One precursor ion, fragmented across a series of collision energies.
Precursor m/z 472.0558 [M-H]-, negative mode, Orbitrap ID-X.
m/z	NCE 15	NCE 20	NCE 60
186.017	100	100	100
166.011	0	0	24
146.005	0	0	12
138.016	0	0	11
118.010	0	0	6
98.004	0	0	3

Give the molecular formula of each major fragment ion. 186.017 C8H3F3NO-, 166.011 C8H2F2NO-, 146.005 C8HFNO-, 138.016 C7H2F2N-. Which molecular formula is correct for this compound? C20H13F6N3O2S. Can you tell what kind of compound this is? Benzoic acids and derivatives. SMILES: CC(C#N)(COc1cc(C#N)ccc1C(F)(F)F)NC(=O)c1ccc(SC(F)(F)F)cc1. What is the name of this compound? Monepantel.
